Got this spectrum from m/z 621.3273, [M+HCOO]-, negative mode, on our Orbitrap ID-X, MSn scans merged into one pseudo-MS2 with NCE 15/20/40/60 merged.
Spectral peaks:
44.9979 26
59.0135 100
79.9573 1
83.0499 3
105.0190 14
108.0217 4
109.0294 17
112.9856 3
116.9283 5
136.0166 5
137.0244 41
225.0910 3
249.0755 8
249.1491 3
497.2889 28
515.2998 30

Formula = C32H48O9
Groups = ester; lactone; alcohol; methoxy; steroid-type tetracycle
Smiles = COC1CC(OC2CCC3(C)C(CCC4C3CCC3(C)C(C5=CC(=O)OC5)C(OC(C)=O)CC43O)C2)OC(C)C1O
Main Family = Apocynaceae
